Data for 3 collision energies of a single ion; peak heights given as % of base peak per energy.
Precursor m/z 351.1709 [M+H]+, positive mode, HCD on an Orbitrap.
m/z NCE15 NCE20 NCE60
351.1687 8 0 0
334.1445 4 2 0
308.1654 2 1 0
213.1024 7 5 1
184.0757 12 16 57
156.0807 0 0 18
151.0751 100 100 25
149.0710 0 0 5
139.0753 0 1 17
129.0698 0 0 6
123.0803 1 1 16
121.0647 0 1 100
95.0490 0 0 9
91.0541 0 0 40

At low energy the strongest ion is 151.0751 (C9H11O2+), but at high energy 121.0647 (C8H9O+) outgrows it.
Q: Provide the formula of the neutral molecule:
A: C21H22N2O3
Q: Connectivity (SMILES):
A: COc1ccc(OC)c(CNC(=O)c2cc(-c3ccccc3)cn2C)c1
Q: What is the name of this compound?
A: N-[(2,5-DIMETHOXYPHENYL)METHYL]-1-METHYL-4-PHENYL-1H-PYRROLE-2-CARBOXAMIDE
